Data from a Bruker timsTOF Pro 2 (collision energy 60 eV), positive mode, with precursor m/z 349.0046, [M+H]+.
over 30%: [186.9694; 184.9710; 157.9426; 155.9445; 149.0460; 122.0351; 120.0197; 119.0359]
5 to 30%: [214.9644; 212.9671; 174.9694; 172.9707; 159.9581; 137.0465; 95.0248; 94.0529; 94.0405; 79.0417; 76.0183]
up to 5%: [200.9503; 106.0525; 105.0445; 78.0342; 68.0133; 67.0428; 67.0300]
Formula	C12H9BrN6O2
Smiles	O=C(Cn1[nH]cc2c(=O)ncnc1-2)Nc1ccc(Br)cn1
Name	N-(5-bromopyridin-2-yl)-2-{4-oxo-1H,2H,4H-pyrazolo[3,4-d]pyrimidin-1-yl}acetamide
